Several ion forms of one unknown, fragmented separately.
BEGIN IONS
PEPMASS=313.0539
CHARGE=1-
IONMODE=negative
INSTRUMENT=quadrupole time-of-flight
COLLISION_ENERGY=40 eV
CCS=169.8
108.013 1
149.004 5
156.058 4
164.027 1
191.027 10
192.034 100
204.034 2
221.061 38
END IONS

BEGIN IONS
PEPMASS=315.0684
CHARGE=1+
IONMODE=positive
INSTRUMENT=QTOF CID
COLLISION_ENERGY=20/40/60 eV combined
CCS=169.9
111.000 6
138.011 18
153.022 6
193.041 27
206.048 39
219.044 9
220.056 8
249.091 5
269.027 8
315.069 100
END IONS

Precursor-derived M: 314.0612 from 313.0539 as [M-H]-; 314.0611 from 315.0684 as [M+H]+.
formula: C12H15ClN4O2S
fragments: from the [M-H]- precursor, 221.061 C10H10ClN4-, 192.034 C9H7ClN3-, 156.058 C9H6N3-
smiles: CCS(=O)(=O)NCCc1nc(-c2ccc(Cl)cc2)n[nH]1
